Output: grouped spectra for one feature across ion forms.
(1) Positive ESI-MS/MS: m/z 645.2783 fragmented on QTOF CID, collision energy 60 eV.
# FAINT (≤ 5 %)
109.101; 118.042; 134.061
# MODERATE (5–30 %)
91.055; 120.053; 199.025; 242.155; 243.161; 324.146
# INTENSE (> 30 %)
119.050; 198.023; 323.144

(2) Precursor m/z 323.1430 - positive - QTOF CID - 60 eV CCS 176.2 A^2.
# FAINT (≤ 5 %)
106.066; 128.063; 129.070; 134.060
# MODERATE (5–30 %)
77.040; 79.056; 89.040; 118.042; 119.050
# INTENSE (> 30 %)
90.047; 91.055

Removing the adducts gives 322.1355 from 645.2783 as [2M+H]+, 322.1357 from 323.1430 as [M+H]+.
{"formula": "C16H22N2O3S", "fragments": "from the [M+H]+ precursor, 119.050 C8H7O+; 118.042 C8H6O+; 91.055 C7H7+; 90.047 C7H6+; 89.040 C7H5+", "smiles": "C(c1cccc(C(=O)N2CCCC2C2CCC2)c1)S(N)(=O)=O"}
